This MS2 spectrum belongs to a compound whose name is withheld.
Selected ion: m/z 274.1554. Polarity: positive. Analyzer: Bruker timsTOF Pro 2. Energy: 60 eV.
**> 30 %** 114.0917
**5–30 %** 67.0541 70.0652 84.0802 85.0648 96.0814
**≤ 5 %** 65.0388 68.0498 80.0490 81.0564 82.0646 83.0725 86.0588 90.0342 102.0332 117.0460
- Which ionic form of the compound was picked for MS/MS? [M+H]+
- Formula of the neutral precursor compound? C15H19N3O2
- Structure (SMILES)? N#Cc1ccc(NC(=O)CCN2CCCC2CO)cc1
- Name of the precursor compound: N-(4-cyanophenyl)-3-[(2S)-2-(hydroxymethyl)pyrrolidin-1-yl]propanamide
